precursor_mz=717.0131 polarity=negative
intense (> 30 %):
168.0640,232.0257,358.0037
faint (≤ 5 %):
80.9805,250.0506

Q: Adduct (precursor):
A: [2M-H]-
Q: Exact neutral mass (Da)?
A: 359.0098
Q: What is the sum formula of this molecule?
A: C14H11F2NO4S2
Q: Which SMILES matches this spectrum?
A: O=C(O)c1csc(S(=O)(=O)N2CCCc3c(F)cc(F)cc32)c1
Q: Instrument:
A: Bruker timsTOF Pro 2
Q: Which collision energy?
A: stepped 20/40/60 eV
Q: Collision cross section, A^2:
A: 238.1
